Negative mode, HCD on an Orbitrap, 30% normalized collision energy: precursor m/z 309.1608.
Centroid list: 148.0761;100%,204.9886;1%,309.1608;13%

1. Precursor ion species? [M-H]-
2. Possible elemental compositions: C19H22N2O2 (-0.2 ppm), C11H24ClFN6O (-1.1 ppm), C12H22N8S (-2.4 ppm), C14H22F4N2O (+4.0 ppm); 13 CHNOPSFCl formulas within 5 ppm
3. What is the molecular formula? C19H22N2O2
4. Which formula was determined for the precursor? C19H21N2O2-
5. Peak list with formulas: 148.0761 C9H10NO-
6. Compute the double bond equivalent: 10
7. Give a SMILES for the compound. c1(CCNC(=O)N2CCc3ccc(O)cc3C2)cccc(C)c1
